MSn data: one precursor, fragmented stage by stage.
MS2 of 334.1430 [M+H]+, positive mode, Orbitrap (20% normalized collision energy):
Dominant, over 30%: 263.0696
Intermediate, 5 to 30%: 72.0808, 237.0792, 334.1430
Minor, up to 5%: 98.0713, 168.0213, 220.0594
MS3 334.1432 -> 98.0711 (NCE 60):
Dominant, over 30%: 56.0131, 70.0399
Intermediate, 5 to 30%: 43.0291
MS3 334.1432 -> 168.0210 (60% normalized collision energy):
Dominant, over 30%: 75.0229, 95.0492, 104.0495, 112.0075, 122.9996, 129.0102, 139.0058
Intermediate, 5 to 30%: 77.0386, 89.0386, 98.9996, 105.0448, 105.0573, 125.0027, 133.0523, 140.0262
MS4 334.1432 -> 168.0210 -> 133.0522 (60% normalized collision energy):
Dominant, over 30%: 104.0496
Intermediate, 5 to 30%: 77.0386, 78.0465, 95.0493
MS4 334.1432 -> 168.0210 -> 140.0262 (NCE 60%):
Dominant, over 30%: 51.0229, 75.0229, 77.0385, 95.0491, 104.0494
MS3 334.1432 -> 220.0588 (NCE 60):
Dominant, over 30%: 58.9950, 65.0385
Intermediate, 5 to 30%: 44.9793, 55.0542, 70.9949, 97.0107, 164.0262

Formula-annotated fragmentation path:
C16H21ClN5O+ -(C12H13ClN2O)-> C4H8N3+
C16H21ClN5O+ -(C8H14N4)-> C8H7ClNO+ -(Cl)-> C8H7NO+
C16H21ClN5O+ -(C8H14N4)-> C8H7ClNO+ -(CO)-> C7H7ClN+
Question: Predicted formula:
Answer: C16H20ClN5O
Question: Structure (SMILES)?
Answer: CCn1ncnc1CNc1ccc(Cl)cc1C(=O)N1CCCC1
